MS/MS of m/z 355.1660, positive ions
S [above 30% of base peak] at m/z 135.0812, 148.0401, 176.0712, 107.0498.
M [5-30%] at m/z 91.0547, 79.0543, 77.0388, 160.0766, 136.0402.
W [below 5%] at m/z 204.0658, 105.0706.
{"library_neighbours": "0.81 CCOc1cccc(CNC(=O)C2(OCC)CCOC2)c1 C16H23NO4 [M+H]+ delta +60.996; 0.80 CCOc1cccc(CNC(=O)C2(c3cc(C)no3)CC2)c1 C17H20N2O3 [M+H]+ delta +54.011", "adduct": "[M+H]+", "formula": "C20H22N2O4", "diagnostic_ions": "91.0547 = benzyl/tropylium, 77.0388 = phenyl", "smiles": "CCOc1cccc(CNC(=O)CCCn2c(=O)oc3ccccc32)c1", "instrument": "Bruker timsTOF Pro 2", "collision_energy": "40 eV", "ccs": "192.5"}
